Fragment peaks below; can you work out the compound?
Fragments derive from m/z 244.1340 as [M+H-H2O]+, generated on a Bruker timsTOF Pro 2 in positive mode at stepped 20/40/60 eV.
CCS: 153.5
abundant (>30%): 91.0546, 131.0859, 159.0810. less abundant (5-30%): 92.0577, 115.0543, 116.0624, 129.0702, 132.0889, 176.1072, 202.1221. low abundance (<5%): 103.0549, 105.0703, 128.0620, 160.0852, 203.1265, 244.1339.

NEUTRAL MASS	261.1365
PRECURSOR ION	C15H18NO2+
FRAGMENTS	202.1221 C13H16NO+, 176.1072 C11H14NO+, 159.0810 C11H11O+, 131.0859 C10H11+, 129.0702 C10H9+, 116.0624 C9H8+, 115.0543 C9H7+, 91.0546 C7H7+
FORMULA	C15H19NO3
RDBE	7
GROUPS	amide, benzene ring
NAME	N-(1-phenylcyclobutyl)-1,4-dioxane-2-carboxamide
SMILES	O=C(NC1(c2ccccc2)CCC1)C1COCCO1
